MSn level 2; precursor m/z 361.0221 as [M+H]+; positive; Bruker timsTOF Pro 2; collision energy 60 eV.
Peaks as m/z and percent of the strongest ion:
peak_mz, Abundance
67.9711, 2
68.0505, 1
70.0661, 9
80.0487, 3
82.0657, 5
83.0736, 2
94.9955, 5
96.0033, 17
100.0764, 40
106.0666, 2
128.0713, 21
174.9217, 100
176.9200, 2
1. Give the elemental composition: C13H17BrN2O3S
2. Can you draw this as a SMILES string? CN(Cc1cc(Br)cs1)C(=O)CN1CCCC1C(=O)O
